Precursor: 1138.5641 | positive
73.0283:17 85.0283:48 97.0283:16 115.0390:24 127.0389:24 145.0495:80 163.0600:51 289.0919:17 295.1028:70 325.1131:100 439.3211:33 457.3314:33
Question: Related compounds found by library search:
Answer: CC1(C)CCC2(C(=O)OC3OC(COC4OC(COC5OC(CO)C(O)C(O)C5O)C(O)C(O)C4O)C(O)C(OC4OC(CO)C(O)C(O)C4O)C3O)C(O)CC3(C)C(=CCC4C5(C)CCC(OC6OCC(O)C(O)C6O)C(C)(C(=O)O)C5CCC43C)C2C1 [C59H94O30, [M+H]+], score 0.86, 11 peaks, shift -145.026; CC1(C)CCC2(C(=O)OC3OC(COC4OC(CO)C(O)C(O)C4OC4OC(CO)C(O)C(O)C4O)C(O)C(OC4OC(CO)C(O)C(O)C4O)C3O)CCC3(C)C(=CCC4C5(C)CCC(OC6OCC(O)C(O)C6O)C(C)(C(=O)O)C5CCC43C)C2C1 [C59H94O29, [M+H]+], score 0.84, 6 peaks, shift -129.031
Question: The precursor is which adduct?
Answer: [M+NH4]+
Question: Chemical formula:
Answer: C53H84O25
Question: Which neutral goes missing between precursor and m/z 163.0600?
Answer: C47H77NO20
Question: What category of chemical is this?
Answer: Terpene glycosides
Question: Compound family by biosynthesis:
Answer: Terpenoids > Triterpenoids
Question: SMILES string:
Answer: CC1(C)CCC2(C(=O)OC3OC(COC4OC(CO)C(O)C(O)C4O)C(O)C(OC4OC(CO)C(O)C(O)C4O)C3O)C(O)CC3(C)C(=CCC4C5(C)CCC(OC6OCC(O)C(O)C6O)C(C)(C(=O)O)C5CCC43C)C2C1
Question: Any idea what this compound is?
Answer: Saponarioside G
Question: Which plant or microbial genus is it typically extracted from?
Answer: Saponaria
Question: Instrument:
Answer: Orbitrap ID-X, MSn scans merged into one pseudo-MS2
Question: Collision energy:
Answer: merged NCE 15/20/40/60
